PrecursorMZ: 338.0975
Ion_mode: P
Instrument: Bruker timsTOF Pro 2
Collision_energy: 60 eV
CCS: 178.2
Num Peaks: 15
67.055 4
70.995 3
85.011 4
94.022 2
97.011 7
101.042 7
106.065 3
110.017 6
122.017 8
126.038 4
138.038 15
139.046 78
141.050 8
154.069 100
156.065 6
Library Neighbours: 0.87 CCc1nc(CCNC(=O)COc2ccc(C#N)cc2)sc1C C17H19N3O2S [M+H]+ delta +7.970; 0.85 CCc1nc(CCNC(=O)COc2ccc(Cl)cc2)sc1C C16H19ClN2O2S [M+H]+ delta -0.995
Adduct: [M+H]+
Candidate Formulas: C15H16FN3O3S (+1.7 ppm), C10H11F4N7O2 (-2.4 ppm), C11H20Cl2F3N3O (-9.9 ppm); 84 CHNOPSFCl formulas within 10 ppm
Formula: C15H16FN3O3S
Fragments: 139.046 C7H9NS+, 138.038 C7H8NS+, 126.038 C6H8NS+, 97.011 C5H5S+
Groups: amide, nitro, benzene ring, thiazole, aryl fluoride
Smiles: C(Cc1nc(CC)c(C)s1)NC(=O)c1ccc([N+](=O)[O-])cc1F
